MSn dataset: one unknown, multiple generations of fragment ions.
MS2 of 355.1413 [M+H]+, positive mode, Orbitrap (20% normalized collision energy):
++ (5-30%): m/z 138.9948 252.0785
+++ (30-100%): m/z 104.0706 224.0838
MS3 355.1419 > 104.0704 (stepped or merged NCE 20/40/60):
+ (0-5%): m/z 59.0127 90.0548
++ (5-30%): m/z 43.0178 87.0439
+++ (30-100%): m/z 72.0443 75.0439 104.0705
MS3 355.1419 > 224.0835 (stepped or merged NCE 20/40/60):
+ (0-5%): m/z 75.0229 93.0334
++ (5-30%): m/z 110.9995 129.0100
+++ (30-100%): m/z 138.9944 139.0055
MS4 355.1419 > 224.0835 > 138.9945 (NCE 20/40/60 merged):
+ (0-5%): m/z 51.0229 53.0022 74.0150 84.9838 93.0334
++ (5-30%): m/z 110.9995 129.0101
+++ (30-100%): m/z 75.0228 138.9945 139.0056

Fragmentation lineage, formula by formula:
C17H24ClN2O4+ -(C13H14ClNO2)-> C4H10NO2+
C17H24ClN2O4+ -(C5H9NO3)-> C12H15ClNO+ -(C5H11N)-> C7H4ClO+
1. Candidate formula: C17H23ClN2O4
2. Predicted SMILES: COC(=O)CCNC(=O)C(CC(C)C)NC(=O)c1ccc(Cl)cc1
